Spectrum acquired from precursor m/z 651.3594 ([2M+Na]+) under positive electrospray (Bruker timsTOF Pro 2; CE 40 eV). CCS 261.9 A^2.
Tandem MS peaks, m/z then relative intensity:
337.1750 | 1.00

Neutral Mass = 314.1855
Formula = C16H22N6O
